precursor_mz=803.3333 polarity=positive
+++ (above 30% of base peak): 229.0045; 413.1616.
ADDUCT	[2M+Na]+
FORMULA	C19H26N4O3S
SMILES	COc1cccc2sc(NC(=O)N3CCC(CN4CCOCC4)CC3)nc12
NAME	N-(4-methoxy-1,3-benzothiazol-2-yl)-4-[(morpholin-4-yl)methyl]piperidine-1-carboxamide
INSTRUMENT	Bruker timsTOF Pro 2
COLLISION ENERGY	40 eV
CCS	289.6
